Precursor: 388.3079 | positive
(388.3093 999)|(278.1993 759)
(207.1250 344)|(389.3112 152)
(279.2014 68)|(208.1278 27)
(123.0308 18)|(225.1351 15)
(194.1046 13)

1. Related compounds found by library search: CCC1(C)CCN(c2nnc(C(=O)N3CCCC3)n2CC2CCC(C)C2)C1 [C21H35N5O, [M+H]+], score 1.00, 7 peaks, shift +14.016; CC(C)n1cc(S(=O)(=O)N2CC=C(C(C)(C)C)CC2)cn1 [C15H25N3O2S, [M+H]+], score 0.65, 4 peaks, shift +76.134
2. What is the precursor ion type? [M+H]+
3. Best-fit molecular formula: C22H37N5O
4. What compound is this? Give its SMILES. CCC1(C)CCN(c2nnc(C(=O)N3CCCC3)n2CCC(C)(C)C2CC2)C1
5. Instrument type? Bruker timsTOF Pro 2
6. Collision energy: 20/40/60 eV combined
7. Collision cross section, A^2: 202.3
